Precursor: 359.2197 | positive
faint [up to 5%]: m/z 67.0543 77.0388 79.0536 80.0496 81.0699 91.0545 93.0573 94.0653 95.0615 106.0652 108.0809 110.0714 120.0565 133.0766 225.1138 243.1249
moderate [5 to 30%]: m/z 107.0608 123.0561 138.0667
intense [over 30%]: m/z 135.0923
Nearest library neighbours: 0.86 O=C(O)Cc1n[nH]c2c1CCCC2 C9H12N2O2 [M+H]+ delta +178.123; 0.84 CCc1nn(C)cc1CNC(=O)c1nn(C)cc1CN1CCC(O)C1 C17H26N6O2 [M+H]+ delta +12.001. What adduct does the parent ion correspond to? [M+H]+. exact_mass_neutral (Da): 358.2117. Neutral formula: C18H26N6O2. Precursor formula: C18H27N6O2+. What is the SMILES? Cn1cc(CN2CCC(O)C2)c(C(=O)NCc2[nH]nc3c2CCCC3)n1. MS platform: Bruker timsTOF Pro 2. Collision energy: 60 eV. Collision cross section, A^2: 196.7.
